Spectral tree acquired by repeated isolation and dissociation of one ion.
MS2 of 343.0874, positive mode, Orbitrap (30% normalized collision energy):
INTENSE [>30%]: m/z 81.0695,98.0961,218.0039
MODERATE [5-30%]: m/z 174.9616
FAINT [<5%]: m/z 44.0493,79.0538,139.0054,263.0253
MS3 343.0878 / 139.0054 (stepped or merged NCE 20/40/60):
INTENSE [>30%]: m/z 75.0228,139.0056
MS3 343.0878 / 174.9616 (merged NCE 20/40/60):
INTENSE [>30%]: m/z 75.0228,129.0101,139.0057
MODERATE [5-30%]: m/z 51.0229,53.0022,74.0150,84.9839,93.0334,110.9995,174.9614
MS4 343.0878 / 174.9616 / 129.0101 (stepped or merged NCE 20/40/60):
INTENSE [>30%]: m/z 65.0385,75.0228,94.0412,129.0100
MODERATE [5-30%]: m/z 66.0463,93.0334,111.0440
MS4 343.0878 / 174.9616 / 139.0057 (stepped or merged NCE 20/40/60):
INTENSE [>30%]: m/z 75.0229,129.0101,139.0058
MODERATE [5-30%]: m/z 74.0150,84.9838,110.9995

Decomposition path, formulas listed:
C15H20ClN2O3S+, minus C9H16N2O gives C6H4ClO2S+
ADDUCT	[M+H-H2O]+
FORMULA	C15H21ClN2O4S
SMILES	CC(NS(=O)(=O)c1ccc(Cl)cc1)C(=O)NCC1(O)CCCC1
